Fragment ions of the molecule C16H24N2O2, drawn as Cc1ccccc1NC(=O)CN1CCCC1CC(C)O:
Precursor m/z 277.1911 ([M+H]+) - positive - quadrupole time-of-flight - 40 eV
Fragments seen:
large (above 30% of base peak): 84.081 [C5H10N+]
medium (5-30%): 82.065 [C5H8N+] 120.081 [C8H10N+] 124.113 [C8H14N+]
small (below 5%): 95.086 [C7H11+] 142.123 [C8H16NO+] 217.135 [C13H17N2O+]
CCS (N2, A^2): 166.1
